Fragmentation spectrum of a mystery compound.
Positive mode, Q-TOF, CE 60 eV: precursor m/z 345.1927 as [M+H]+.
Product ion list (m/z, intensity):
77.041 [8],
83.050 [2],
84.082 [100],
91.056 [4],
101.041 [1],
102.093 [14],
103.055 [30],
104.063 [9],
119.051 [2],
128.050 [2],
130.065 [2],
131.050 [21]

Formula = C18H24N4O3
Groups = alcohol; urea; benzene ring; piperidine
Smiles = CCc1noc(-c2ccc(CCNC(=O)N3CCCC(O)C3)cc2)n1
